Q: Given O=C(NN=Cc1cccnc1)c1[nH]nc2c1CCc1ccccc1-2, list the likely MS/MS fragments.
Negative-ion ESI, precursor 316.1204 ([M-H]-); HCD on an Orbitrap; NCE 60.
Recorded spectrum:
+++ (above 30% of base peak): [41.998 [CNO-] / 169.076 [C11H9N2-]]
++ (5-30%): [116.050 / 140.062 / 167.061 [C11H7N2-]]
+ (below 5%): [52.019 / 194.071 [C12H8N3-]]
